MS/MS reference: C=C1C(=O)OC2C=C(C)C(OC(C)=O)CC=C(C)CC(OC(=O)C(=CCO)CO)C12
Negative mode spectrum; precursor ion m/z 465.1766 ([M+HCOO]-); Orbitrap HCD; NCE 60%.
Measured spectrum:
44.9978, 100
59.0135, 9
69.0343, 8
83.0135, 4
95.0136, 2
101.0242, 2
113.0243, 3
131.0347, 5
